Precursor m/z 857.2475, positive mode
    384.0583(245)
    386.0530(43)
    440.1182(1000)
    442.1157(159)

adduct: [2M+Na]+
formula: C19H23N5O2S2
precursor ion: C38H46N10NaO4S4+
smiles: CC(C)(C)NS(=O)(=O)C1(CNc2nc(-c3ccccn3)nc3sccc23)CC1
instrument: Bruker timsTOF Pro 2
collision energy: stepped 20/40/60 eV
ccs: 274.7
